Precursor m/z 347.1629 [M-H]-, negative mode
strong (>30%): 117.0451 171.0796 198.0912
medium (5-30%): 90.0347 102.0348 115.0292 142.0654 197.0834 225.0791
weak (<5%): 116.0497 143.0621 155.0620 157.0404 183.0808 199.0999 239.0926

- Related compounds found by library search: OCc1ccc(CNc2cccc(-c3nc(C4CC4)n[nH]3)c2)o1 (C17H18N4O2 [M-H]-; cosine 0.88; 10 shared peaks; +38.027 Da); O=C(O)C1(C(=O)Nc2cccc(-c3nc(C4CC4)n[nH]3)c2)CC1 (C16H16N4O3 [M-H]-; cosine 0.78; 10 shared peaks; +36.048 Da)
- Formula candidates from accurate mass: C19H20N6O (+0.9 ppm), C12H26F2N2O7 (-1.8 ppm), C15H28ClF3O3 (+6.5 ppm), C23H24O3 (-6.8 ppm), C10H23F3N6O4 (-8.9 ppm); 55 CHNOPSFCl formulas within 10 ppm
- Molecular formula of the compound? C19H20N6O
- Ion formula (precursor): C19H19N6O-
- For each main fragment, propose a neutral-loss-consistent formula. 225.0791 C12H9N4O-, 197.0834 C11H9N4-, 90.0347 C6H4N-
- What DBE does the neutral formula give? 13
- SMILES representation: C#CCCC1(CCC(=O)Nc2cccc(-c3nc(C4CC4)n[nH]3)c2)N=N1
- Name: 3-[3-(but-3-yn-1-yl)-3H-diazirin-3-yl]-N-[3-(3-cyclopropyl-1H-1,2,4-triazol-5-yl)phenyl]propanamide
- Instrument: Bruker timsTOF Pro 2
- Collision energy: 60 eV
- CCS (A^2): 187.0
